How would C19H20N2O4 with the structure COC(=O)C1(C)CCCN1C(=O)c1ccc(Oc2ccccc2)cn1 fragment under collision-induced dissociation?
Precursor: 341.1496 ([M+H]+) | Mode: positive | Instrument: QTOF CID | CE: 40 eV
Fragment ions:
115.0547 133 / 142.0657 42 / 170.0610 999 / 188.0712 65 / 198.0556 194
